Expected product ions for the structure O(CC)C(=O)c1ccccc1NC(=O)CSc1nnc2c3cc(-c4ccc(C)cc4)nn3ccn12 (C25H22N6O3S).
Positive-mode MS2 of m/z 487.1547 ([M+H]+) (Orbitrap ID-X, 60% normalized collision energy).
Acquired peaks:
dominant, 30-100%: m/z 148.039	192.011	219.079	223.098	226.098	237.036	250.109	252.059	280.066	281.073	294.081
intermediate, 5-30%: m/z 220.087
